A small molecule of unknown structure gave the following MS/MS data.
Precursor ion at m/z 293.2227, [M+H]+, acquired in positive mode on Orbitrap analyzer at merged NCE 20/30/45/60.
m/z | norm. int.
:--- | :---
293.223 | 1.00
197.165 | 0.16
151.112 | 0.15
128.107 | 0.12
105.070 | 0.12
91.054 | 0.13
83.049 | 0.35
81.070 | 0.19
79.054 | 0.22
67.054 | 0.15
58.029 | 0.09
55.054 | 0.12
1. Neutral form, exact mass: 292.2151
2. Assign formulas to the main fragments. 197.165 C11H21N2O+, 83.049 C5H7O+, 81.070 C6H9+, 79.054 C6H7+, 67.054 C5H7+
3. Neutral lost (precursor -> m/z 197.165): C6H8O
4. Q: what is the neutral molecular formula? C17H28N2O2
5. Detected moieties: amide; secondary amine
6. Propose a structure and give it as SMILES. CNC(=O)C1CCCC1NC1C2CCOC2C12CCCC2
